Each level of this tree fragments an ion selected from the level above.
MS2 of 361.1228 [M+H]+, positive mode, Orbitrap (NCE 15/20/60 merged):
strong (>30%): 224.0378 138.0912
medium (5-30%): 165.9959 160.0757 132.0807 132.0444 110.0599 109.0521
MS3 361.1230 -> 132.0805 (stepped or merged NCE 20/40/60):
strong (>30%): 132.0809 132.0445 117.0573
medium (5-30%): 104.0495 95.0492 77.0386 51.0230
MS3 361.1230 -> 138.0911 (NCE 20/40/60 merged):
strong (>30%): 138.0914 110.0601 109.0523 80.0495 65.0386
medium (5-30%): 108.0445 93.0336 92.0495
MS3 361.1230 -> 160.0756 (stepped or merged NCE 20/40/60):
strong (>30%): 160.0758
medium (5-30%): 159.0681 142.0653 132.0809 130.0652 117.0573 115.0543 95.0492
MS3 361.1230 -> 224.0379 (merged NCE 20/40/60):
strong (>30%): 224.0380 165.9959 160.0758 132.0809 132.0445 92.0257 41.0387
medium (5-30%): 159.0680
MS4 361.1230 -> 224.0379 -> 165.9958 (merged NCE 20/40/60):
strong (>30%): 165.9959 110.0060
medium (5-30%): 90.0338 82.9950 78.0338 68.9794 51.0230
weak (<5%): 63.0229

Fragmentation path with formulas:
C18H21N2O4S+ -(C10H9NO3S)-> C8H12NO+
C18H21N2O4S+ -(C8H11NO)-> C10H10NO3S+ -(C3H6O)-> C7H4NO2S+
Question: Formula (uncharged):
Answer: C18H20N2O4S
Question: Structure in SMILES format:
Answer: CCOc1ccccc1NC(=O)c1ccccc1NS(=O)(=O)C1CC1
